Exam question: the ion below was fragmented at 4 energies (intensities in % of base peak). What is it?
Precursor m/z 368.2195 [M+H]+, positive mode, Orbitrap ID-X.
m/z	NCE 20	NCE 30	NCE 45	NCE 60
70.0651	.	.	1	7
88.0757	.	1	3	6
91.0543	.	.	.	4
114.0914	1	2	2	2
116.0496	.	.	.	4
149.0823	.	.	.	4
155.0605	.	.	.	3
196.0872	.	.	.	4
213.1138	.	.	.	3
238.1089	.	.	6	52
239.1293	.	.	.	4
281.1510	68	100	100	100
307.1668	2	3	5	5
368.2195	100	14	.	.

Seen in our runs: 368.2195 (C19H26N7O+) tops the low-energy scan, 281.1510 (C15H17N6+) tops the high-energy scan.
formula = C19H25N7O
smiles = Cc1ccccc1Nc1nc(N2CCN(CCO)CC2)nc2c1cnn2C
